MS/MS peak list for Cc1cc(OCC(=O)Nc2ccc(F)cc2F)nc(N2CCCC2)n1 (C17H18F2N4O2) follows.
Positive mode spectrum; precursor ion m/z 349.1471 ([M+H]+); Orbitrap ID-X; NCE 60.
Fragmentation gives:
# strong, over 30%
180.1132 [C9H14N3O+]
# medium, 5 to 30%
84.0442,97.0759 [C5H9N2+],142.0462 [C7H6F2N+],162.1026 [C9H12N3+]
# weak, up to 5%
72.0806 [C4H10N+],109.0396 [C5H5N2O+],127.0353,138.0662 [C6H8N3O+],178.0977 [C9H12N3O+]
